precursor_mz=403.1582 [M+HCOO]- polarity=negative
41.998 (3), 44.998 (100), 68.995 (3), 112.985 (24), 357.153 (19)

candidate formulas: C15H25F3O6 (-0.9 ppm), C16H33Cl2O2P (+1.3 ppm), C19H20F2N4O (-1.5 ppm), C11H22ClF3N8 (-2.3 ppm), C11H27N4O7P (-4.9 ppm); 34 CHNOPSFCl formulas within 5 ppm
formula: C19H20F2N4O
diagnostic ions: 41.998 = cyanate
groups: urea; benzene ring; pyrimidine; aryl fluoride
smiles: O=C(NCCc1cnc(C2CC2)nc1)N1CCc2c(F)ccc(F)c2C1
instrument: Orbitrap ID-X
collision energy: NCE 20
